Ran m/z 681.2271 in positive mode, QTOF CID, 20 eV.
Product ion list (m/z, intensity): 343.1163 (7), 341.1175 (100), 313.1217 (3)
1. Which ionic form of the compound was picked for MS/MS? [2M+H]+
2. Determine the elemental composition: C15H20N2O5S
3. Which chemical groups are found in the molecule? lactam, sulfonamide, benzene ring, piperazine
4. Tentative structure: CC1(C)C(=O)NCCN1S(=O)(=O)c1ccc2c(c1)OCCCO2
